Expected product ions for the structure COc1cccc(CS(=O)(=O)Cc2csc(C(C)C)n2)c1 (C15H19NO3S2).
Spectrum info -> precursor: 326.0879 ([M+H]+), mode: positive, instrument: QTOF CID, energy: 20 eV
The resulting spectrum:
91.055 [2%]; 121.065 [91%]; 140.054 [62%]; 188.020 [2%]; 192.061 [25%]; 230.100 [4%]; 261.119 [27%]; 262.126 [25%]; 326.088 [100%]
Ion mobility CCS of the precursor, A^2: 167.5
